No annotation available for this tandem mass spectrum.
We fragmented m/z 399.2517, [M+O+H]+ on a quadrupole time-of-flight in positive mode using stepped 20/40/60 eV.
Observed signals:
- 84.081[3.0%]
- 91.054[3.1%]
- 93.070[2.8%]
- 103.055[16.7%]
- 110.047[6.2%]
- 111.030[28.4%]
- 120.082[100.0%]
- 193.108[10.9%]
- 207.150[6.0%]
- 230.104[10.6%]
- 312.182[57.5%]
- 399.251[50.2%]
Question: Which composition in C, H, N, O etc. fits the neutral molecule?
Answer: C21H30N6O
Question: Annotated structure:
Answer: O=C(Nc1ncn(C2CCCCC2)n1)NC(CN1CCCC1)c1ccccc1
Question: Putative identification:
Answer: 3-(1-cyclohexyl-1H-1,2,4-triazol-3-yl)-1-[1-phenyl-2-(pyrrolidin-1-yl)ethyl]urea
